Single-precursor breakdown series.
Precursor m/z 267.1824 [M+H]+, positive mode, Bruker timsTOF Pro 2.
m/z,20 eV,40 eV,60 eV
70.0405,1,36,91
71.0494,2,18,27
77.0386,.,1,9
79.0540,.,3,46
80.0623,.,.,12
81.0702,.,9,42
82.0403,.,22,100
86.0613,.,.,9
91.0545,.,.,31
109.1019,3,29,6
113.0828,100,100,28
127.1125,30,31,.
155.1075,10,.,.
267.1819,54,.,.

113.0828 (C4H9N4+) is most intense at low collision energy but is overtaken by 82.0403 (C3H4N3+) at high collision energy.
{"formula": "C13H22N4O2", "smiles": "CC(C)C1OCCCC1C(=O)N(C)Cc1nnc[nH]1"}
